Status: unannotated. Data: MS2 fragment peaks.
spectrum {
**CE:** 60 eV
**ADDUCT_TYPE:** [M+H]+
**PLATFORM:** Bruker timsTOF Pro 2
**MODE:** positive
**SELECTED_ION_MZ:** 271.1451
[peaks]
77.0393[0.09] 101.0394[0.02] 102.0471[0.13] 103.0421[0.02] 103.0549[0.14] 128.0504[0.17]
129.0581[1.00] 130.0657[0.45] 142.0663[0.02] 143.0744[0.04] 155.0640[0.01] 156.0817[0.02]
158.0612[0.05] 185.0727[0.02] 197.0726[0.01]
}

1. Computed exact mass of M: 270.1368
2. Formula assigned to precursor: C16H19N2O2+
3. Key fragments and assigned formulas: 130.0657 C9H8N+; 129.0581 C9H7N+; 128.0504 C9H6N+
4. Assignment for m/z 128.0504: C9H6N+
5. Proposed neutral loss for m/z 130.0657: C7H11NO2
6. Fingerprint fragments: 77.0393 = phenyl
7. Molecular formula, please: C16H18N2O2
8. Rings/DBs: 9
9. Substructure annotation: amide; benzene ring; pyridine
10. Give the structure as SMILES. CC1COCCN(C(=O)c2ccc3ncccc3c2)C1
11. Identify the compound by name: 6-(6-methyl-1,4-oxazepane-4-carbonyl)quinoline
